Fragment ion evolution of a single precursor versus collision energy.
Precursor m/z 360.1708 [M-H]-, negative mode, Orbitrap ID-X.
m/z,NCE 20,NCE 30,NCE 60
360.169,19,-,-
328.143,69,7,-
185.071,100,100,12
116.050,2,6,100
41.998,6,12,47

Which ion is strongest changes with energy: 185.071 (C11H9N2O-) at the low end, 116.050 (C8H6N-) at the high end.
1. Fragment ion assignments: 328.143 C21H18N3O-, 185.071 C11H9N2O-, 116.050 C8H6N-, 41.998 CNO-
2. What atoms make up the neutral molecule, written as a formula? C22H23N3O2
3. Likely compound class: Indolecarboxylic acids and derivatives
4. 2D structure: COCCn1c(C(=O)NCCc2c[nH]c3ccccc23)cc2ccccc21
